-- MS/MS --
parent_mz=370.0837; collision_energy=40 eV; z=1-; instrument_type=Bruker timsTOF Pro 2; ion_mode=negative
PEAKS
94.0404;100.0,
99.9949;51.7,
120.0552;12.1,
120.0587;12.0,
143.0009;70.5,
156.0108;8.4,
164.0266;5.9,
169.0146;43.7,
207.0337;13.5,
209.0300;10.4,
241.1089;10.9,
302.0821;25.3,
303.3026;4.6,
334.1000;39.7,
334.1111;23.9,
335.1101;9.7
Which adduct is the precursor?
[M+Cl]-
Molecular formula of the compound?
C15H18ClN5O2
Canonical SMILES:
COC1CC(CNC(=O)c2cc(Cl)c[nH]2)N(c2ccncn2)C1
